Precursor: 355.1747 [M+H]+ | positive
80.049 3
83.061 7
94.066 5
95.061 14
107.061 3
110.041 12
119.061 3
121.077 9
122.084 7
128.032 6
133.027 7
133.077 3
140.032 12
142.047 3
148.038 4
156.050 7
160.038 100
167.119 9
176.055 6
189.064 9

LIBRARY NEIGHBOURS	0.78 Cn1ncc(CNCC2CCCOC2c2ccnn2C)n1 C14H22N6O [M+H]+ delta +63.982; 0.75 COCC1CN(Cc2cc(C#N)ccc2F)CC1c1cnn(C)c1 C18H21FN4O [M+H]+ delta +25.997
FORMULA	C17H21F3N4O
PRECURSOR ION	C17H22F3N4O+
SMILES	Cn1nccc1C1OCCCC1CNCc1ccnc(C(F)(F)F)c1
NAME	{[(2R,3S)-2-(1-methyl-1H-pyrazol-5-yl)oxan-3-yl]methyl}({[2-(trifluoromethyl)pyridin-4-yl]methyl})amine
INSTRUMENT	Bruker timsTOF Pro 2
COLLISION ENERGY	60 eV
CCS	170.6
